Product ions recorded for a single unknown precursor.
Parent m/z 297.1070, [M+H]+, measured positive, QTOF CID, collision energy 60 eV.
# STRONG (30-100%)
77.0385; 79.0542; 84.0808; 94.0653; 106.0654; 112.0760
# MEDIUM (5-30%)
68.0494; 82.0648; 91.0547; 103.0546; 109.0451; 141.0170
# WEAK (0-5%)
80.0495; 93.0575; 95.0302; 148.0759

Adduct [M+H]+ -> M = 297.1070 - 1.0073 = 296.0997 Da
Even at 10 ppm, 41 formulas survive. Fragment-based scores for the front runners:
C14H17FN2O2S +0.8 ppm, 100%
C7H17FN8S2 -1.5 ppm, 100%
C13H16N2O6 -3.8 ppm, 98%
C7H14F2N8OS +6.0 ppm, 100%
C10H13FN8S +9.9 ppm, 100%
Fragment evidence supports C14H17FN2O2S and C7H17FN8S2 equally; accepted formula C14H17FN2O2S at +0.8 ppm with RDBE 7.
Candidate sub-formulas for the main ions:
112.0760 C6H10NO+, loss of C8H8FNOS
106.0654 C7H8N+, loss of C7H10FNO2S
94.0653 C6H8N+, loss of C8H10FNO2S
84.0808 C5H10N+, loss of C9H8FNO2S; tetrahydropyridinium (piperidine type)
82.0648 C5H8N+, loss of C9H10FNO2S
79.0542 C6H7+, loss of C8H11FN2O2S
77.0385 C6H5+, loss of C8H13FN2O2S; phenyl
Each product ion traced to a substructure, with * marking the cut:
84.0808 *C1CCN(*)CC1
82.0648 *C1CCN(*)CC1
79.0542 *c1cccc(*)c1
77.0385 *c1cccc(*)c1
Output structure NC(=O)C1CCN(C(=O)CSc2cccc(F)c2)CC1, formula C14H17FN2O2S.
